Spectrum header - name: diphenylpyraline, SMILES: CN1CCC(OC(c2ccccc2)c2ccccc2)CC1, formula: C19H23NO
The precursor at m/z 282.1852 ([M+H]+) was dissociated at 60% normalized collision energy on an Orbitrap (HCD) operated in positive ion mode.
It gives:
big peaks at m/z 167.0858 [C13H11+], 116.1069 [C6H14NO+], 165.0701 [C13H9+], 152.0621.
mid-size peaks at m/z 166.0780 [C13H10+], 44.0495 [C2H6N+], 114.0913 [C6H12NO+].
